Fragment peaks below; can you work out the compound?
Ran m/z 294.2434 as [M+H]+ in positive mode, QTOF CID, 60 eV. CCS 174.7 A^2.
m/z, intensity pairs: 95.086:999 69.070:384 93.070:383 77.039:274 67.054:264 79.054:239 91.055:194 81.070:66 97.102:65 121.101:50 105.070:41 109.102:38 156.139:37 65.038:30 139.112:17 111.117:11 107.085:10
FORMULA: C18H31NO2
SMILES: CC1CCCC(CC(=O)NC2CCCC23CCOCC3)C1
